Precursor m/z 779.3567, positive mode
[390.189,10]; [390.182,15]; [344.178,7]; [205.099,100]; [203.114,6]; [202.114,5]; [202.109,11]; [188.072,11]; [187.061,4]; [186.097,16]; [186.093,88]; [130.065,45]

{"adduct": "[2M+H]+", "formula": "C23H23N3O3", "fragments": "390.182 C23H24N3O3+, 205.099 C11H13N2O2+, 188.072 C11H10NO2+, 186.093 C12H12NO+, 130.065 C9H8N+", "diagnostic_ions": "130.065 = indolylmethyl (quinolinium)", "smiles": "O=C(CCCc1c[nH]c2ccccc12)NC(Cc1c[nH]c2ccccc12)C(=O)O", "instrument": "Bruker timsTOF Pro 2", "collision_energy": "40 eV", "ccs": "271.6"}
